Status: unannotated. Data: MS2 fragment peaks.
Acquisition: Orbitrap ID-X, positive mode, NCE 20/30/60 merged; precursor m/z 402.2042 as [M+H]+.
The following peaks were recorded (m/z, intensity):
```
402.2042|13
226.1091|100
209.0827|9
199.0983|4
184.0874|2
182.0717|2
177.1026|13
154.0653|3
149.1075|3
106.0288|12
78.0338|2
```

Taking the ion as [M+H]+, the neutral mass is 402.2042 - 1.0073 = 401.1969 Da.
43 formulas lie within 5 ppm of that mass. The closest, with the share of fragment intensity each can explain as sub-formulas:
C22H23N7O +1.3 ppm, 100%
C19H24FN7O2 -1.6 ppm, 100%
C20H28N5O2P -2.8 ppm, 100%
C21H28ClN5O -3.3 ppm, 100%
Coverage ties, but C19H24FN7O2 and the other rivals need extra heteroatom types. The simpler C22H23N7O is right (+1.3 ppm; RDBE 15).
Main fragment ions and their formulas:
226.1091 C12H12N5+, loss of C10H12N2O
209.0827 C12H9N4+, loss of C10H15N3O
177.1026 C10H13N2O+, loss of C12H11N5
149.1075 C9H13N2+, loss of C13H11N5O
106.0288 C6H4NO+, loss of C16H20N6
Substructures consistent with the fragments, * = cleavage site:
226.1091 *n1nc(-c2ccc(C)cc2)c2c(N)ncnc21
209.0827 *c1ncnc2c1c(-c1ccc(C)cc1)nn2*
177.1026 *C(C)(C)CNC(=O)c1ccncc1
106.0288 *C(=O)c1ccncc1
Assigned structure Cc1ccc(-c2nn(C(C)(C)CNC(=O)c3ccncc3)c3ncnc(N)c23)cc1; molecular formula C22H23N7O.
